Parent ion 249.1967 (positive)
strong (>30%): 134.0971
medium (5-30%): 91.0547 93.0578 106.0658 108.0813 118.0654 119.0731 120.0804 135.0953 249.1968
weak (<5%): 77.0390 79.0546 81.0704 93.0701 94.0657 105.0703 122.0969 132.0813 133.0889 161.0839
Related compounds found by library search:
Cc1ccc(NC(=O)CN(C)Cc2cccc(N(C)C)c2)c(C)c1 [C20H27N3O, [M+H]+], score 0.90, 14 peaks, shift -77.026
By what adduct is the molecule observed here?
[M+H]+
Neutral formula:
C15H24N2O
Can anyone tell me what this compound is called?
N-{[3-(dimethylamino)phenyl]methyl}-4-methylpentanamide
Which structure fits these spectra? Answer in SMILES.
CC(C)CCC(=O)NCc1cccc(N(C)C)c1
Instrument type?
Bruker timsTOF Pro 2
Which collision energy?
stepped 20/40/60 eV
Collision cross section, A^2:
168.2
